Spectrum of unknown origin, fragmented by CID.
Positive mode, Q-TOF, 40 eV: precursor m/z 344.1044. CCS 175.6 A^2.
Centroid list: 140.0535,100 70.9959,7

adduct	[M+H]+
formula	C15H16F3N3OS
name	6-cyclopropyl-2-{[2-(propan-2-yl)-1,3-thiazol-4-yl]methyl}-4-(trifluoromethyl)-2,3-dihydropyridazin-3-one
smiles	CC(C)c1nc(Cn2nc(C3CC3)cc(C(F)(F)F)c2=O)cs1
